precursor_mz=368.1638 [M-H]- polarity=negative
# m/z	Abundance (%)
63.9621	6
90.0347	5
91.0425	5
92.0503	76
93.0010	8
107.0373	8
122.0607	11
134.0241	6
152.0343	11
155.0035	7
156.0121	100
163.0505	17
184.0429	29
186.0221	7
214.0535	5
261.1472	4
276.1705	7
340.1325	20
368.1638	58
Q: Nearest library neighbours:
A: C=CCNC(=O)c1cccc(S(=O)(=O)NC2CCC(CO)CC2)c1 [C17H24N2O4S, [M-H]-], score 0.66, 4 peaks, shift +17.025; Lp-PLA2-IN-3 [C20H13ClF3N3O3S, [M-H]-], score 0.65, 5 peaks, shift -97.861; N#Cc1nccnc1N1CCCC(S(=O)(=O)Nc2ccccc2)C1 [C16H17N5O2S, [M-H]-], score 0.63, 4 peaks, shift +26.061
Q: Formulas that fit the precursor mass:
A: C17H30ClF2NOS (+1.6 ppm), C16H29ClFNO5 (-2.0 ppm), C17H27N3O4S (-3.1 ppm), C20H29ClFNS (+4.7 ppm); 32 CHNOPSFCl formulas within 5 ppm
Q: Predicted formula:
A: C17H27N3O4S
Q: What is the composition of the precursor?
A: C17H26N3O4S-
Q: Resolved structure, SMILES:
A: C(NC(=O)c1cc(S(=O)(=O)CC)c(N)cc1OC)C1CCCN1CC
Q: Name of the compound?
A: amisulpride
Q: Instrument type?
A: Orbitrap ID-X, MSn scans merged into one pseudo-MS2
Q: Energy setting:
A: NCE 20/30/40/60 merged
